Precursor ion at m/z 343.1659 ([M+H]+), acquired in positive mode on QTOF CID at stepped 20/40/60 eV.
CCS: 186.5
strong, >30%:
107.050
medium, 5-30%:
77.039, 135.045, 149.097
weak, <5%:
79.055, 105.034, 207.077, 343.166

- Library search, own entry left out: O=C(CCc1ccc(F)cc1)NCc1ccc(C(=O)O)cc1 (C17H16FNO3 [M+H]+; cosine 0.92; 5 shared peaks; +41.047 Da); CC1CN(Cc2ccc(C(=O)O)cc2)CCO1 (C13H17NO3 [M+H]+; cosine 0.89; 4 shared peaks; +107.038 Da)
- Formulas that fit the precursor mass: C19H22N2O4 (+1.9 ppm), C9H23FN8O3S (-3.4 ppm), C13H24F2N2O6 (-4.7 ppm); 56 CHNOPSFCl formulas within 10 ppm
- What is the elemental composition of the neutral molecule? C19H22N2O4
- Main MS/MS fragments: 207.077 C10H11N2O3+, 149.097 C10H13O+, 135.045 C8H7O2+, 107.050 C7H7O+, 77.039 C6H5+
- Identify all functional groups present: urea, benzene ring
- Assigned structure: CC(C)Oc1ccc(CNC(=O)NCc2ccc3c(c2)OCO3)cc1
- Name: 3-[(1,3-dioxaindan-5-yl)methyl]-1-{[4-(propan-2-yloxy)phenyl]methyl}urea
